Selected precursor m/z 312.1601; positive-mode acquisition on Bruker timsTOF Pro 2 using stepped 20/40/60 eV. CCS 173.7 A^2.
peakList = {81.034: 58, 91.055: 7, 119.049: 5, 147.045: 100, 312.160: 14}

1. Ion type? [M+H]+
2. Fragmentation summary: 147.045 C9H7O2+, 91.055 C7H7+, 81.034 C5H5O+
3. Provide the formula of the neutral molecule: C19H21NO3
4. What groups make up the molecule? amide; benzene ring; furan
5. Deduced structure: C(=O)(c1ccc2c(c1)CCO2)N(Cc1ccco1)C1CCCC1
